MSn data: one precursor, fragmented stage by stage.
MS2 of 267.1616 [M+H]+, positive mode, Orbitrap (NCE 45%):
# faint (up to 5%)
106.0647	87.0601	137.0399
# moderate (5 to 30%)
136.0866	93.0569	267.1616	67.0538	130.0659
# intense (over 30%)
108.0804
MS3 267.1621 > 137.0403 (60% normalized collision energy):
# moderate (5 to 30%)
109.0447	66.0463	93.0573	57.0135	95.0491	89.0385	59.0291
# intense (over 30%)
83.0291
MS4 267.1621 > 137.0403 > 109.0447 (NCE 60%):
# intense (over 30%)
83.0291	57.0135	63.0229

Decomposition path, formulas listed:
C13H20FN4O+ -(C5H14N4)-> C8H6FO+ -(CO)-> C7H6F+
- Which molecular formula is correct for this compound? C13H19FN4O
- Propose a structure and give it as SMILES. Cn1nnc2c1CC(C(=O)N1CCCC1CF)CC2
